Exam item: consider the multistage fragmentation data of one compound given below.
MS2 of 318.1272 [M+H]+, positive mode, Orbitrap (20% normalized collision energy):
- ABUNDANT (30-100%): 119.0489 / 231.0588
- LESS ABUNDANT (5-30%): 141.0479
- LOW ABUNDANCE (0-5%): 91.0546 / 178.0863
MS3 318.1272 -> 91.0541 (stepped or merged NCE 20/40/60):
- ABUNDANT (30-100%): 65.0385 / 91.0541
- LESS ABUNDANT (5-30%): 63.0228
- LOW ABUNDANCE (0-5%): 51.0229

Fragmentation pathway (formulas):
C16H20N3O2S+ -(C9H13N3O2S)-> C7H7+
1. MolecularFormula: C16H19N3O2S
2. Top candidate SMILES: Cc1cccc(C(=O)Nc2ncc(CN3CCOCC3)s2)c1
3. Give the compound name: 3-methyl-N-[5-(4-morpholinylmethyl)-1,3-thiazol-2-yl]benzamide
